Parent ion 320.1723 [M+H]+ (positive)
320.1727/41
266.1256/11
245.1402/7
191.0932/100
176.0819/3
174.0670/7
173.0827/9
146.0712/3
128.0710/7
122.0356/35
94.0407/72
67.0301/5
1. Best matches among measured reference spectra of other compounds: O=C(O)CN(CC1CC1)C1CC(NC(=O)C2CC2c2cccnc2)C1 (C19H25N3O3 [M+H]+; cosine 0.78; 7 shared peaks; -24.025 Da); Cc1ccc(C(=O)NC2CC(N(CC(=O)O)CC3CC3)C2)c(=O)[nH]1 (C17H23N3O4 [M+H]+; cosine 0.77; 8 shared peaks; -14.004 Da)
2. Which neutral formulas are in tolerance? C10H24F3N5OS (-1.1 ppm), C15H21N5O3 (+1.8 ppm), C13H26N3O4P (-3.4 ppm), C10H22ClN9O (+4.5 ppm), C15H21F4N3 (-6.7 ppm); 20 CHNOPSFCl formulas within 10 ppm
3. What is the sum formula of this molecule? C15H21N5O3
4. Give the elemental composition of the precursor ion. C15H22N5O3+
5. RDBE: 8
6. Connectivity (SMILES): Nc1nccnc1C(=O)NC1CC(N(CC(=O)O)CC2CC2)C1
7. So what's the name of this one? 2-{[3-(3-aminopyrazine-2-amido)cyclobutyl](cyclopropylmethyl)amino}acetic acid
8. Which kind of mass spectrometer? Bruker timsTOF Pro 2
9. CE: 20/40/60 eV combined
10. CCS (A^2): 181.7
